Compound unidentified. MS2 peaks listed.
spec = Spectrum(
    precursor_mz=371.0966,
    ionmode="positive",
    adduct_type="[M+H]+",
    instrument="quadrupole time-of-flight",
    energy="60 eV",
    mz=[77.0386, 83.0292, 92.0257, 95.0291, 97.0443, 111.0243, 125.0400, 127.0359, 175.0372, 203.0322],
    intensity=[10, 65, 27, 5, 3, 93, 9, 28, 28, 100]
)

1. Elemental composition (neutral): C15H13F3N4O4
2. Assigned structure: O=C(O)C1Cn2cnnc2CN1C(=O)c1ccc(OCC(F)(F)F)cc1
